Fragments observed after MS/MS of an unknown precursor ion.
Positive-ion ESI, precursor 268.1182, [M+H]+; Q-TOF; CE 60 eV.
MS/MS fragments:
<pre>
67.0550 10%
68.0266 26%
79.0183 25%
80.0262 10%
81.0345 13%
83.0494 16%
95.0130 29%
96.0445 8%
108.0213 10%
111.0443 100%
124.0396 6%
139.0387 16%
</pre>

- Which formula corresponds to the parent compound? C13H17NO5
- Any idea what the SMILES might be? COCc1ccc(C(=O)NC2CCC(C(=O)O)C2)o1
